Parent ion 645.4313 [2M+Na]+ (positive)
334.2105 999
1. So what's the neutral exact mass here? 311.2209
2. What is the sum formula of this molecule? C16H29N3O3
3. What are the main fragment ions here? 334.2105 C16H29N3NaO3+
4. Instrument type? Bruker timsTOF Pro 2
5. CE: 40 eV
6. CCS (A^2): 265.2
